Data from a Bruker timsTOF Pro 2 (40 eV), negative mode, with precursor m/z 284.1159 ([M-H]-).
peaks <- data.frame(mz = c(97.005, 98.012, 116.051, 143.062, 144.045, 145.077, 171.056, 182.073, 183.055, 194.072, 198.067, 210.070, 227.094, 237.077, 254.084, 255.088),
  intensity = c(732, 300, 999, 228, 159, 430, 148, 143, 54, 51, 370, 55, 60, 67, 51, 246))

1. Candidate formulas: C8H21Cl2N7 (-1.3 ppm), C14H15N5O2 (+2.1 ppm), C9H15F4N5O (+6.7 ppm); 21 CHNOPSFCl formulas within 10 ppm
2. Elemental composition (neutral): C14H15N5O2
3. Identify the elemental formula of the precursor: C14H14N5O2-
4. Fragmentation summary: 255.088 C13H11N4O2-; 198.067 C11H8N3O-; 145.077 C9H9N2-; 116.051 C8H6N-; 97.005 C3HN2O2-
5. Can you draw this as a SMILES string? O=C1NCC(C(=O)NCc2ccccc2-n2cccn2)N1
